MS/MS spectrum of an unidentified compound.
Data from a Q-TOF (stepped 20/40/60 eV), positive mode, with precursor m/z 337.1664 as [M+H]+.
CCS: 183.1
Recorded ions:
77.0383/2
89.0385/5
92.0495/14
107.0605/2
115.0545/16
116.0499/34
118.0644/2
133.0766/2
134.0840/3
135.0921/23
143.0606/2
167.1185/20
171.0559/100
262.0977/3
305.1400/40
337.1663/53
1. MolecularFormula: C19H20N4O2
2. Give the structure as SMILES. COCCN(Cc1ccccn1)C(=O)c1cc(-c2ccccc2)[nH]n1
